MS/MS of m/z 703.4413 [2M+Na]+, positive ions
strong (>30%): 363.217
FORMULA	C20H28N4O
FRAGMENTS	363.217 C20H28N4NaO+
INSTRUMENT	Bruker timsTOF Pro 2
COLLISION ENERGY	20 eV
CCS	251.0
